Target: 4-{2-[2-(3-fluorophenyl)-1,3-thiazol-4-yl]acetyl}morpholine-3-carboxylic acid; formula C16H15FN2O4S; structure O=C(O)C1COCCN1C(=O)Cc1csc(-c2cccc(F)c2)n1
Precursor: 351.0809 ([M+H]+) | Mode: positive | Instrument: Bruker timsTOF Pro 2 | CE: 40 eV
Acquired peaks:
**major [> 30 %]** 192.0281 [C10H7FNS+]
**moderate [5–30 %]** 86.0610 [C4H8NO+],220.0235 [C11H7FNOS+]
**minor [≤ 5 %]** 70.9963,132.0661 [C5H10NO3+]
Collision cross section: 179.5
